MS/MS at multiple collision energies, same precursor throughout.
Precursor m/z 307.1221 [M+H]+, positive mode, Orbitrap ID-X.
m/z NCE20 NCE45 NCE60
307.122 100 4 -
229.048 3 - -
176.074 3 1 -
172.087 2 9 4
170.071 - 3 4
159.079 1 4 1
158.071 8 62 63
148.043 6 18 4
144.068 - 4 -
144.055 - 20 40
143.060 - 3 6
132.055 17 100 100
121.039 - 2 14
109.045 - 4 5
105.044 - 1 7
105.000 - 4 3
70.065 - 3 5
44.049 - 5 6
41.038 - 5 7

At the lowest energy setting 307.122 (C14H19N4O2S+) is the base peak; at the highest, 132.055 (C7H6N3+) is.
FRAGMENTS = 158.071 C9H8N3+; 148.043 C5H10NO2S+; 144.055 C8H6N3+; 132.055 C7H6N3+
FORMULA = C14H18N4O2S
SMILES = C1CC1S(=O)(=O)N(C)CC1CN(c2cccc(C#N)n2)C1
